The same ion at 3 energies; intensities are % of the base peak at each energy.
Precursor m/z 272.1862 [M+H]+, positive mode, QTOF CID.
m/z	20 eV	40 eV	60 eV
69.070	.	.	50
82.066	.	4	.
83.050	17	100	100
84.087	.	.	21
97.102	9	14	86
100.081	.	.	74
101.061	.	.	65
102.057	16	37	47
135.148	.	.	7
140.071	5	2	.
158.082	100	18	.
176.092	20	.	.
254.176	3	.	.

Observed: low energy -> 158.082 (C7H12NO3+) base peak; high energy -> 83.050 (C5H7O+) base peak.
{"formula": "C14H25NO4", "smiles": "CC1CCC(OCC(=O)NC(C)C(C)C(=O)O)CC1"}
